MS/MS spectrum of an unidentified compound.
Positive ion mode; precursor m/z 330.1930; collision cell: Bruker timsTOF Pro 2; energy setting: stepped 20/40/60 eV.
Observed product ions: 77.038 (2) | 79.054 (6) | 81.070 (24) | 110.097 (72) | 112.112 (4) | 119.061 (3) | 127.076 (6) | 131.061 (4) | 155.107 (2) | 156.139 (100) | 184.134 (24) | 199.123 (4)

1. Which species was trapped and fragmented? [M+H]+
2. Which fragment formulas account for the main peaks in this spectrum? 184.134 C10H18NO2+, 156.139 C9H18NO+, 127.076 C7H11O2+, 112.112 C7H14N+, 110.097 C7H12N+, 81.070 C6H9+, 79.054 C6H7+
3. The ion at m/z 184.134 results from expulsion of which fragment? C7H6N4
4. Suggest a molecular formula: C17H23N5O2
5. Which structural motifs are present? ester, secondary amine, benzene ring
6. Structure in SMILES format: CCOC(=O)C1(NCc2nnnn2-c2ccccc2)CCCCC1
7. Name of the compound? ethyl 1-{[(1-phenyl-1H-1,2,3,4-tetrazol-5-yl)methyl]amino}cyclohexane-1-carboxylate
